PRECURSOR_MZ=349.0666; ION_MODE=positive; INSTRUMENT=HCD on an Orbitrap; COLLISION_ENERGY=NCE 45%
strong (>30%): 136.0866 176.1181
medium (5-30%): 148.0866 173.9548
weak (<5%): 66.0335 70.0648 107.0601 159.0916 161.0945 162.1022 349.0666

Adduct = [M+H]+
Formula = C15H17BrN4O
Name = 4-{3-[(3-bromopyridin-4-yl)oxy]pyrrolidin-1-yl}-5,6-dimethylpyrimidine
Smiles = Cc1ncnc(N2CCC(Oc3ccncc3Br)C2)c1C
